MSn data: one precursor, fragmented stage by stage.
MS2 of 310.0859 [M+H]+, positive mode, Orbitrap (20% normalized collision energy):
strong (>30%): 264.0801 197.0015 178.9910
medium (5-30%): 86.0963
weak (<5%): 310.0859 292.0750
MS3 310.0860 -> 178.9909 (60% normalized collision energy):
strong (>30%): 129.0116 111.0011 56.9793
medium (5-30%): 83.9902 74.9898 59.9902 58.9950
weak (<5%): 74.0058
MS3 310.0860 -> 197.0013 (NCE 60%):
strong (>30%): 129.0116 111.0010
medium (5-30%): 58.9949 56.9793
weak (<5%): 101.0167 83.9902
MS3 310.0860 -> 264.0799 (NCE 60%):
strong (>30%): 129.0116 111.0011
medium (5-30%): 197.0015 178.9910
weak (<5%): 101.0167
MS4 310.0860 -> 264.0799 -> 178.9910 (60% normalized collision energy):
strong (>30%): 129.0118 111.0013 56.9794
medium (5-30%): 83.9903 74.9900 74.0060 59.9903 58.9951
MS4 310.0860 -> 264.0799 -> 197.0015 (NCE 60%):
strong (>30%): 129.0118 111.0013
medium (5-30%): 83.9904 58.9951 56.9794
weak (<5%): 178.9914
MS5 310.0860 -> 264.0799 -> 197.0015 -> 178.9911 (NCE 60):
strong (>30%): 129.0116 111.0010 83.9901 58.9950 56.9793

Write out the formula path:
C13H16N3O4S+ -(C6H13NO2)-> C7H3N2O2S+
C13H16N3O4S+ -(CH2O2)-> C12H14N3O2S+ -(C5H11N)-> C7H3N2O2S+
FORMULA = C13H15N3O4S
SMILES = CC(C)CC(NC(=O)c1cnc2sccn2c1=O)C(=O)O
